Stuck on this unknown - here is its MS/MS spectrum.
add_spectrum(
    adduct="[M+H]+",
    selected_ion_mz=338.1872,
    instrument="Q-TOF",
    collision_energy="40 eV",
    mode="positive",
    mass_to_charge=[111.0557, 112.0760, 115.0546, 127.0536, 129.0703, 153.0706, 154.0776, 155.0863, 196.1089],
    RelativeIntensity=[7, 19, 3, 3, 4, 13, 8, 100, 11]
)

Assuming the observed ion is [M+H]+, M is 338.1872 - 1.0073 = 337.1799 Da.
10 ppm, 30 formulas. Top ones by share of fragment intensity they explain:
C11H25FN7O2P +2.3 ppm, 96%
C20H23N3O2 +2.7 ppm, 98%
C10H24FN9OS -2.8 ppm, 96%
C10H21F2N9O2 +3.8 ppm, 96%
Rather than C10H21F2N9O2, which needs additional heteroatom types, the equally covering C20H23N3O2 is selected (+2.7 ppm, RDBE 11).
The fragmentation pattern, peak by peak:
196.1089 C9H14N3O2+, loss of C11H10
155.0863 C12H11+, loss of C8H13N3O2
154.0776 C12H10+, loss of C8H14N3O2
153.0706 C12H9+, loss of C8H15N3O2
112.0760 C6H10NO+, loss of C14H14N2O
Substructures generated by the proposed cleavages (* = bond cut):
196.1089 *CN1CC(C)OC(c2nnc(C)o2)C1
155.0863 *CCc1ccc2ccccc2c1
154.0776 *CCc1ccc2ccccc2c1
153.0706 *CCc1ccc2ccccc2c1
Verdict: Cc1nnc(C2CN(CCc3ccc4ccccc4c3)CC(C)O2)o1 (formula C20H23N3O2).
